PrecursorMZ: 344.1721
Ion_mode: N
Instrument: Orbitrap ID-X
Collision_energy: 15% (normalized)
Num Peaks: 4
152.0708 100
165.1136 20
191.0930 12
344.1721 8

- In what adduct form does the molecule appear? [M-H]-
- Formula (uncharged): C17H23N5O3
- Assign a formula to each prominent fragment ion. 191.0930 C9H11N4O-; 165.1136 C8H13N4-; 152.0708 C8H10NO2-
- Moieties: methoxy; urea; benzene ring; pyrimidine
- What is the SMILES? COc1cc(NC(=O)Nc2c(C)nc(N(C)C)nc2C)cc(OC)c1
